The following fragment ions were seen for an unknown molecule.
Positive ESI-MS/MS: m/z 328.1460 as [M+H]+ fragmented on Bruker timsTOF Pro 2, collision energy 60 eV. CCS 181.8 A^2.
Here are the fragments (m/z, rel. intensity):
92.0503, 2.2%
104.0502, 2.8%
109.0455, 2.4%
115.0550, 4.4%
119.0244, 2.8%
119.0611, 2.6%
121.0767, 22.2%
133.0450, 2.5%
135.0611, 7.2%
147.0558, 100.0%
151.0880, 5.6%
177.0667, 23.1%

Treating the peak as [M+H]+ leaves a neutral of 328.1460 - 1.0073 = 327.1387 Da.
formula_candidates=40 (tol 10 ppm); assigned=C18H18FN3O2; error=+1.3 ppm; rdbe=11
The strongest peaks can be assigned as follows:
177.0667 C9H9N2O2+, loss of C9H10FN
147.0558 C8H7N2O+, loss of C10H12FNO
135.0611 C9H8F+, loss of C9H11N3O2
Annotated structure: 3-[(1R)-5-fluoro-2,3-dihydro-1H-inden-1-yl]-1-{5H,7H,8H-pyrano[4,3-b]pyridin-3-yl}urea (C18H18FN3O2), O=C(Nc1cnc2c(c1)COCC2)NC1CCc2cc(F)ccc21
